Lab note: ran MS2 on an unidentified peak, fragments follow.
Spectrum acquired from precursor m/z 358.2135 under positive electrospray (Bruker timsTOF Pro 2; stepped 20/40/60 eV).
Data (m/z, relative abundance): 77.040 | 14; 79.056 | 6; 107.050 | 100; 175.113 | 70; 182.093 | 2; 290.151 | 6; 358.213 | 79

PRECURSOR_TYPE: [M+H]+. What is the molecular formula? C20H27N3O3. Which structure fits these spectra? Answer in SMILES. c1(C)nnc(C2CN(Cc3cccc(OC4CCCC4)c3)CC(C)O2)o1.
